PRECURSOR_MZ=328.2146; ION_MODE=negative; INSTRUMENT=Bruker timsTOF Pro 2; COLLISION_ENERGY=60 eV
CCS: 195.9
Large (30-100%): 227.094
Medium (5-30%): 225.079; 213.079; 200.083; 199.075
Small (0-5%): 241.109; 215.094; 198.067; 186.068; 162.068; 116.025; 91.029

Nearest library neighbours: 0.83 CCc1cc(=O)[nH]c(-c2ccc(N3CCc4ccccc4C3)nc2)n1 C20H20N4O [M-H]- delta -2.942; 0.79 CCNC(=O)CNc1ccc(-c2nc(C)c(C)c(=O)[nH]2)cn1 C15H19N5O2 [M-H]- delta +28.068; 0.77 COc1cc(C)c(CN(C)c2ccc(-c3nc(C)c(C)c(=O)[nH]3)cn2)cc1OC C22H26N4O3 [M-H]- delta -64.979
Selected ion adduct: [M-H]-
Assigned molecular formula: C18H27N5O
Detected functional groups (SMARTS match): primary amine, pyridine, pyrimidine
Structural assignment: Cc1nc(-c2ccc(N(C)CCC(N)C(C)C)nc2)[nH]c(=O)c1C
